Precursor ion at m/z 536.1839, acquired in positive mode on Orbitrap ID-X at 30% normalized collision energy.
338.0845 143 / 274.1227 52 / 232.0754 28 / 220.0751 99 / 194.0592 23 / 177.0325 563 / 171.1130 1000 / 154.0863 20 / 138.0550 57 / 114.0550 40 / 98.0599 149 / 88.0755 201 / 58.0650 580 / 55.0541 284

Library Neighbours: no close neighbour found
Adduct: [M+H]+
Formula: C23H29F4N3O5S
Smiles: FC(F)(F)C(NC(CS(=O)(=O)CC1CC1)C(=O)NC(CC)C(=O)C(=O)NC1CC1)c1ccc(F)cc1
